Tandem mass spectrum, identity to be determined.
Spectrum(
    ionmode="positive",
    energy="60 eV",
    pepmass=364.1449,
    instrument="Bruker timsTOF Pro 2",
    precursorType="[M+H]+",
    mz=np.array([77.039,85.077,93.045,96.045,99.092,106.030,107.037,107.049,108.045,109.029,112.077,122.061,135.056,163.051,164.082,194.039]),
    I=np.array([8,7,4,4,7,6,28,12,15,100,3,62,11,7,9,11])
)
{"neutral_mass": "363.1365", "formula": "C16H21N5O3S", "rdbe": "9", "groups": "amide; thioether; piperazine; furan", "smiles": "CC(=O)N1CCN(C(=O)CSc2nnc(-c3ccoc3C)n2C)CC1"}
